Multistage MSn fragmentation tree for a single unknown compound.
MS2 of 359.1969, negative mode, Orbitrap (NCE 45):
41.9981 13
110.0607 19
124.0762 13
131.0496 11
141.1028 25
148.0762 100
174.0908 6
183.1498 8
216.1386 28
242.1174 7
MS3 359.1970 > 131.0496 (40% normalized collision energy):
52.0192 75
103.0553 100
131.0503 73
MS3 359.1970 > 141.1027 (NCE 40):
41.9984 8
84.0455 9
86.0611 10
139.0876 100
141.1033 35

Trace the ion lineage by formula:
C20H27N2O4- -(C11H20N2O3)-> C9H7O-
C20H27N2O4- -(C13H14O3)-> C7H13N2O-
- Ionized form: [M-H]-
- What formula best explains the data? C20H28N2O4
- Candidate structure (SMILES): CC(C)N(C)C(=O)C1CCN(C(=O)CCc2ccc(C(=O)O)cc2)CC1
